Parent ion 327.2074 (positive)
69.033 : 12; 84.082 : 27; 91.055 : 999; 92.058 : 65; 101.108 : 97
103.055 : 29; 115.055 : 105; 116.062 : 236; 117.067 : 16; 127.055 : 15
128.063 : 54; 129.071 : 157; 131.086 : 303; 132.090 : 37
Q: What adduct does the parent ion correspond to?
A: [M+H]+
Q: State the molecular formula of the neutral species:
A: C20H26N2O2
Q: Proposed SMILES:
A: O=C(C1CC1)N1CCCN(C(=O)C(c2ccccc2)C2CC2)CC1
Q: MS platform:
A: Bruker timsTOF Pro 2
Q: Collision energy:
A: 60 eV
Q: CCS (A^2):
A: 173.9
